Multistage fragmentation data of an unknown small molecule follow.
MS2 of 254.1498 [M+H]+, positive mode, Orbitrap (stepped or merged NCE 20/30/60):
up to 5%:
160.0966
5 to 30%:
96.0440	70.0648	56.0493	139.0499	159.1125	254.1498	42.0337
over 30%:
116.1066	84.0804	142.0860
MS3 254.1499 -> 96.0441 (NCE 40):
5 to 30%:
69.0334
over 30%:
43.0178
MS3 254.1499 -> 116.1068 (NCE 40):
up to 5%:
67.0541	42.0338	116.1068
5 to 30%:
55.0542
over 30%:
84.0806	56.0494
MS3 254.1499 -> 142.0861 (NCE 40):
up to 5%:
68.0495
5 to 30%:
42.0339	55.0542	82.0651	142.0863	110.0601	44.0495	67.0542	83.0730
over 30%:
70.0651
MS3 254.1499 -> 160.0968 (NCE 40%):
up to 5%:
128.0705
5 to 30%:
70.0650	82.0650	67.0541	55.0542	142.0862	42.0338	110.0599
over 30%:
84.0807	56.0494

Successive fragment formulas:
C12H20N3O3+ -(C7H14N2O2)-> C5H6NO+
C12H20N3O3+ -(C6H6N2O2)-> C6H14NO+
C12H20N3O3+ -(C5H8N2O)-> C7H12NO2+
1. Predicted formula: C12H19N3O3
2. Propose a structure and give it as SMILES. COC1CCCN(C(=O)NCc2ncoc2C)C1
